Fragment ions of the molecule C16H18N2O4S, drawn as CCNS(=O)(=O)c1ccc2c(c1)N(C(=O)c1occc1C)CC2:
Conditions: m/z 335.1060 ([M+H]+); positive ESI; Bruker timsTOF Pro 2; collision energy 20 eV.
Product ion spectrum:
S (> 30 %): m/z 226.087; 211.063; 335.106
M (5–30 %): m/z 290.048
W (≤ 5 %): m/z 109.029; 292.063
CCS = 175.4
